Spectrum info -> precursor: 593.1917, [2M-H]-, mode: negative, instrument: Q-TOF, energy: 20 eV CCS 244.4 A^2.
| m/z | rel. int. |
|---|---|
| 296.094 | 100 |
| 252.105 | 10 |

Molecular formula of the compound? C17H15NO4
SMILES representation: O=C(O)c1coc(C(=O)N2CC3(CCC3)c3ccccc32)c1
Any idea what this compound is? 5-({1',2'-dihydrospiro[cyclobutane-1,3'-indol]-1'-yl}carbonyl)furan-3-carboxylic acid
